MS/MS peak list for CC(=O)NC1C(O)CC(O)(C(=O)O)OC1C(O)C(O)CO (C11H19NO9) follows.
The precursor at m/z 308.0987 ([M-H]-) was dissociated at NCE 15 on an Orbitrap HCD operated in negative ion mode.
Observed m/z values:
87.008 100
101.024 3
119.034 9
170.045 26
290.087 4
308.098 29
